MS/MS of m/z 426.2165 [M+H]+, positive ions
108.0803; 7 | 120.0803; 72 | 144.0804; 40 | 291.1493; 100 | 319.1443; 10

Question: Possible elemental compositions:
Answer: C17H33FN3O6P (+0.3 ppm), C27H27N3O2 (-2.6 ppm), C12H28F5N9S (-3.8 ppm); 48 CHNOPSFCl formulas within 5 ppm
Question: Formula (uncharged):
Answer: C27H27N3O2
Question: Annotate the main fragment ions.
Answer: 291.1493 C19H19N2O+; 144.0804 C10H10N+; 120.0803 C8H10N+
Question: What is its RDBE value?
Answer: 16
Question: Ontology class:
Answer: Carboxylic acids and derivatives / Amino acids, peptides, and analogues
Question: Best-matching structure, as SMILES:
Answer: Cc1[nH]c2ccccc2c1CC(=O)NC(Cc1ccccc1)C(=O)N(C)c1ccccc1
Question: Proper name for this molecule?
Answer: pf74
Question: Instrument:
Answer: Orbitrap ID-X
Question: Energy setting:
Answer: NCE 20
